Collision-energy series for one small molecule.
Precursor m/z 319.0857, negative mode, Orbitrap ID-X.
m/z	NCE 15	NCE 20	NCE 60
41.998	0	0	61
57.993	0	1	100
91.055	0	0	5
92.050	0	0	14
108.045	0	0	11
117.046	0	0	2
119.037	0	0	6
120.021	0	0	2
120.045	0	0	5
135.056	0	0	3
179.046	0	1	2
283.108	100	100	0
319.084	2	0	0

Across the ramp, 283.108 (C16H15N2O3-) is the base peak at the low end and 57.993 (CNO2-) at the high end.
{"adduct": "[M+Cl]-", "fragments": "283.108 C16H15N2O3-, 108.045 C6H6NO-, 92.050 C6H6N-, 57.993 CNO2-, 41.998 CNO-", "formula": "C16H16N2O3", "smiles": "O=C(NO)c1cccc(C(=O)NCCc2ccccc2)c1"}
